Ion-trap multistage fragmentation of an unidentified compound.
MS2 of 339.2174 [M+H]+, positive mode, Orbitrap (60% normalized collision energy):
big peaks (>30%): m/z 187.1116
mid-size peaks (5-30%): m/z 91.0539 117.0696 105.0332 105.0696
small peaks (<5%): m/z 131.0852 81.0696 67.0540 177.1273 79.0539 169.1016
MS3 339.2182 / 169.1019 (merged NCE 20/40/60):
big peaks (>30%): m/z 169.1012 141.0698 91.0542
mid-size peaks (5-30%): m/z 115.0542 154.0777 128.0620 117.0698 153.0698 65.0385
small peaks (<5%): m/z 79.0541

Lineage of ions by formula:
C20H27N4O+, minus C7H14N4O gives C13H13+
Formula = C20H26N4O
Smiles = O=C(c1ccc(C2CCCCC2)cc1)N1CCCC(n2ccnn2)C1
